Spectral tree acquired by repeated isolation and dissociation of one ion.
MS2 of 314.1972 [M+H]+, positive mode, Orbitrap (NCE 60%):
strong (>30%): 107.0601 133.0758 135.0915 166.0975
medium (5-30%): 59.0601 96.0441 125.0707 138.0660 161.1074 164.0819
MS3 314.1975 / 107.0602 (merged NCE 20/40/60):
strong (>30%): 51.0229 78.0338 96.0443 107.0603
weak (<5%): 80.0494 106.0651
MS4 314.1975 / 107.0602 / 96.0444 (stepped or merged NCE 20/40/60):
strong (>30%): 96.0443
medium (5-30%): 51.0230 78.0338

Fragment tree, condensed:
C17H24N5O+, minus C11H17N3O gives C6H7N2+
Q: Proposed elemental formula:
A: C17H23N5O
Q: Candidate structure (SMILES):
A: CCOc1cc(N2CCCN(c3ccccn3)CC2)nc(C)n1
